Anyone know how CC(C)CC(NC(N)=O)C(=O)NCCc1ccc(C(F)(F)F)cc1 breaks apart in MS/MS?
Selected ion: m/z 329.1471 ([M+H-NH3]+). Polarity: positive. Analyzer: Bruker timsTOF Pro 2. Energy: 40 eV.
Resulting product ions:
153.051	100	C9H7F2+
173.059	43
133.045	40	C9H6F+
133.059	6
159.118	5
133.039	5
150.073	5
70.030	4	C3H4NO+
131.052	4
127.035	4	C7H5F2+
127.039	4
83.049	3
190.089	3
CCS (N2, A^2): 171.7
